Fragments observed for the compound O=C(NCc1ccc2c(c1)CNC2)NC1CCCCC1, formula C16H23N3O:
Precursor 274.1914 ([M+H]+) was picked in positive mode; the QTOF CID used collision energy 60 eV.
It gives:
30-100%: 105.071 [C8H9+]	117.058 [C8H7N+]	77.039 [C6H5+]
5-30%: 79.055 [C6H7+]	103.055 [C8H7+]	132.081 [C9H10N+]	130.065 [C9H8N+]	91.055 [C7H7+]	131.073 [C9H9N+]	115.054 [C9H7+]	90.047 [C7H6+]
0-5%: 93.070	89.039 [C7H5+]	83.086 [C6H11+]	120.081 [C8H10N+]
